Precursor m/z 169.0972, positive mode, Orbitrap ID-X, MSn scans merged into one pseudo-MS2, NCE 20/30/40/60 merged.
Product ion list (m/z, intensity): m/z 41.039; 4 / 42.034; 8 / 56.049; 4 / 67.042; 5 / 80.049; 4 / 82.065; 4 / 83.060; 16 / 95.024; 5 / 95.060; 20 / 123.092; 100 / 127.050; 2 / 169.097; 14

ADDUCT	[M+H]+
CANDIDATE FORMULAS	C8H12N2O2 (+0.3 ppm)
FORMULA	C8H12N2O2
PRECURSOR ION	C8H13N2O2+
FRAGMENTS	123.092 C7H11N2+, 95.060 C5H7N2+, 83.060 C4H7N2+
SMILES	CCC(C(=O)O)n1nccc1C
NAME	2-(5-methyl-1H-pyrazol-1-yl)butanoic acid
